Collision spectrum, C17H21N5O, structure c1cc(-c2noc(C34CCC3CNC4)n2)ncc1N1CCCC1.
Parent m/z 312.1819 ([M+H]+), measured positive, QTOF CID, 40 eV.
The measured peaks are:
m_z: 189.1142, y: 100, ann: C10H13N4+ | m_z: 96.0812, y: 31, ann: C6H10N+ | m_z: 147.0922, y: 18, ann: C9H11N2+ | m_z: 94.0656, y: 11, ann: C6H8N+ | m_z: 79.0542, y: 3, ann: C6H7+ | m_z: 81.0569, y: 3, ann: C5H7N+ | m_z: 68.0493, y: 2, ann: C4H6N+ | m_z: 80.0496, y: 2, ann: C5H6N+
